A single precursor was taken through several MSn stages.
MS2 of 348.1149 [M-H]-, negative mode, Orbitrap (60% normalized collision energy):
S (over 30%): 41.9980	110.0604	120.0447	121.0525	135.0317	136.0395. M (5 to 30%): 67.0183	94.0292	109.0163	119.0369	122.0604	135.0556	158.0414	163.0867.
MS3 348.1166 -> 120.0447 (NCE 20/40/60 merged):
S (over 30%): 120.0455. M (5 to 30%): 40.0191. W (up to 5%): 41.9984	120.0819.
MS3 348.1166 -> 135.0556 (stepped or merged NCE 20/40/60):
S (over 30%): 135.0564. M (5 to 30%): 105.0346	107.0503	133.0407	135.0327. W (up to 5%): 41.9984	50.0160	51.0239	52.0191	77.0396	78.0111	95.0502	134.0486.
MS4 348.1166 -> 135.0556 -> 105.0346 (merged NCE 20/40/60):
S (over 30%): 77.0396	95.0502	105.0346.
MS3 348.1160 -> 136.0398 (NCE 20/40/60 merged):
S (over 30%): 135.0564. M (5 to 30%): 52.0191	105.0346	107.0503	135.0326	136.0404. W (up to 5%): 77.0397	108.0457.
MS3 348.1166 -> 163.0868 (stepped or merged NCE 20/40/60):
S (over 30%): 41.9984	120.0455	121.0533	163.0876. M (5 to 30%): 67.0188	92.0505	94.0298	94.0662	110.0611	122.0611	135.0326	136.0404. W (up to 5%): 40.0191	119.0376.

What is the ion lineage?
C17H16F2N3O3- -(C10H10F2N2O2)-> C7H6NO-
C17H16F2N3O3- -(C10H9F2NO2)-> C7H7N2O- -(H2N2)-> C7H5O-
C17H16F2N3O3- -(C10H10F2N2O)-> C7H6NO2-
C17H16F2N3O3- -(C8H5F2NO2)-> C9H11N2O-
Composition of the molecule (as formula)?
C17H17F2N3O3
Best-matching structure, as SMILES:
O=C(Nc1cccc(OC(F)F)c1)C(C)n1nc2c(cc1=O)CCC2
